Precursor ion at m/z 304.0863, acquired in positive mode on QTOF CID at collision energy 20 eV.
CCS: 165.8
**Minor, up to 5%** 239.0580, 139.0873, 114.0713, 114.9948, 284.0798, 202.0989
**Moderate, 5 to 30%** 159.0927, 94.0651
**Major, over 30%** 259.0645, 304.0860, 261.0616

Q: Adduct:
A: [M+H]+
Q: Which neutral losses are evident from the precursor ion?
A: CH3NO (formamide (or NH3 + CO)) to 259.0645
Q: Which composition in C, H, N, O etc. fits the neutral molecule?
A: C12H15ClFN3O3
Q: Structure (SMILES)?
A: C(=O)(NCC1CC(F)CN1CC(N)=O)c1ccc(Cl)o1
